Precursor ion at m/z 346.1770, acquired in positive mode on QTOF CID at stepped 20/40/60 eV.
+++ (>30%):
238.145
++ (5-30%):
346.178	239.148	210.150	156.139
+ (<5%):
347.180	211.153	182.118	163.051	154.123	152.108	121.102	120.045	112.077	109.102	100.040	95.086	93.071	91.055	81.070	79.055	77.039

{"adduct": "[M+H]+", "candidate_formulas": "C18H23N3O4 (+2.5 ppm), C13H24ClN7O2 (+5.0 ppm), C13H29F2N3OS2 (-6.6 ppm), C12H28ClN3O6 (+8.9 ppm), C16H22F3N3O2 (+9.6 ppm); 48 CHNOPSFCl formulas within 10 ppm", "formula": "C18H23N3O4", "precursor_ion": "C18H24N3O4+", "smiles": "O=C(CCc1nc(-c2ccco2)no1)N1CCC(C2CCOC2)CC1"}
